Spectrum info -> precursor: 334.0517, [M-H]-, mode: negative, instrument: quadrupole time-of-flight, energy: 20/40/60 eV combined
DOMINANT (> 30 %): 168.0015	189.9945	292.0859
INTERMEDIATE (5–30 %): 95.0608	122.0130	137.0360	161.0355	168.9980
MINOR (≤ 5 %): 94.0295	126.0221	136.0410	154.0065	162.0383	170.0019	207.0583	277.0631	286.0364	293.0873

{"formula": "C14H11ClFN5O2", "rdbe": "11", "groups": "amide; benzene ring; aryl fluoride; aryl chloride; alkyne", "smiles": "C#CCC(NC(=O)c1cn(-c2cccc(Cl)c2F)nn1)C(N)=O", "name": "2-{[1-(3-chloro-2-fluorophenyl)-1H-1,2,3-triazol-4-yl]formamido}pent-4-ynamide"}
